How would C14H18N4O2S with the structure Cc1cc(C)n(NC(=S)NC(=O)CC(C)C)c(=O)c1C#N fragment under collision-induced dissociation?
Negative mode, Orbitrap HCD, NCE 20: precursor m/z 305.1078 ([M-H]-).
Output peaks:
57.9750 3 CNS-
72.9858 11 CHN2S-
125.0710 44
147.0552 3 C8H7N2O-
157.0428 100 C6H9N2OS-
162.0660 17 C8H8N3O-
